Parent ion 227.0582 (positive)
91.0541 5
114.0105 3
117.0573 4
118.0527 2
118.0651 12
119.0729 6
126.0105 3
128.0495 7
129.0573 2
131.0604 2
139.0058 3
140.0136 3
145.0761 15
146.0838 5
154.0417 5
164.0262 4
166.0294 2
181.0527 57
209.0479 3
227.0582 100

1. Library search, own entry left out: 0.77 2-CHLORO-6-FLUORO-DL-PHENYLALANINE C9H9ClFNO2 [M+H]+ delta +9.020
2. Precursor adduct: [M+H]+
3. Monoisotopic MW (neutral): 226.0509
4. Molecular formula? C10H11ClN2O2
5. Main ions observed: 181.0527 C9H10ClN2+, 164.0262 C9H7ClN+, 146.0838 C9H10N2+, 145.0761 C9H9N2+, 128.0495 C9H6N+
6. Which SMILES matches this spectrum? O=C(O)c1ccc(Cl)c(N2CCCC2)n1
7. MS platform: Orbitrap ID-X
8. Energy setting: merged NCE 15/20/30/60
